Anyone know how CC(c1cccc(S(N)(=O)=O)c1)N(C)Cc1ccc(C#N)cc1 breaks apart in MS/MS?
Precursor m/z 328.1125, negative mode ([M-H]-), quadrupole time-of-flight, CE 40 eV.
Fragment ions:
- strong, > 30 %: 182.029, 197.039
- medium, 5–30 %: 79.982, 118.067, 168.025, 184.044
- weak, ≤ 5 %: 120.081, 198.038
Ion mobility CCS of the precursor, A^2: 182.3
